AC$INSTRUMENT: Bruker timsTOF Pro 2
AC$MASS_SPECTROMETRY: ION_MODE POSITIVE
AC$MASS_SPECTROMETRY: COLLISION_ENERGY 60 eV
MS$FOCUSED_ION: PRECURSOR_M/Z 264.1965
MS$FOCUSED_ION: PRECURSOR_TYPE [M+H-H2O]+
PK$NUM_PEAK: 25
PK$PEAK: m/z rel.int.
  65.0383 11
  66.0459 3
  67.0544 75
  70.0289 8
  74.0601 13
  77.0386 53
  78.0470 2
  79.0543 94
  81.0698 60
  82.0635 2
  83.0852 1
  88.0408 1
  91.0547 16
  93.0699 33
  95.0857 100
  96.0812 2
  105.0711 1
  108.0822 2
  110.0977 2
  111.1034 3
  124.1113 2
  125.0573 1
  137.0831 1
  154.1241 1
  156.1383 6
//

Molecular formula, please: C16H27NO3. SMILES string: O=C(CCC1(O)CCC1)N1CCOC2(CCCCC2)C1.
